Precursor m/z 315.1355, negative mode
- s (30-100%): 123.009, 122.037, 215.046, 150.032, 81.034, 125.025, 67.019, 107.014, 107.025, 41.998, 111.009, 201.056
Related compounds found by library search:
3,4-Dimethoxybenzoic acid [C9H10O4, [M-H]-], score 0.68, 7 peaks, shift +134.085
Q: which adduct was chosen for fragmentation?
[M-H]-
Formula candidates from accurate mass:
C10H20N8O2S (-0.7 ppm), C17H20N2O4 (+1.5 ppm), C14H27ClF2OS (-3.6 ppm); 23 CHNOPSFCl formulas within 5 ppm
Molecular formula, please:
C17H20N2O4
Formula, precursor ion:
C17H19N2O4-
Does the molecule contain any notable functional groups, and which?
amide; methoxy; benzene ring; furan
Structure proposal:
COc1cc(C(=O)NN=Cc2ccc(C)o2)ccc1OC(C)C
Name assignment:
4-isopropoxy-3-methoxy-N'-[(5-methyl-2-furyl)methylene]benzohydrazide
Instrument:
Orbitrap ID-X
Collision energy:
NCE 60
